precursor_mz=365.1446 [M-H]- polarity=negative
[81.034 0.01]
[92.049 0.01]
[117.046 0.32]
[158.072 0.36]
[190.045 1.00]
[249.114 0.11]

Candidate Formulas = C21H28Cl2O (+0.4 ppm), C20H22N4OS (+1.2 ppm), C10H26ClF2N6O2P (+2.0 ppm), C16H22N4O6 (-5.6 ppm); 81 CHNOPSFCl formulas within 10 ppm
Formula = C20H22N4OS
Precursor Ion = C20H21N4OS-
Fragments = 190.045 C9H8N3S-, 158.072 C9H8N3-
Smiles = Cc1nnc(SC(C(=O)Nc2ccccc2)C(C)C)n1-c1ccccc1
Instrument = Bruker timsTOF Pro 2
Collision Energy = 40 eV
Ccs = 185.8
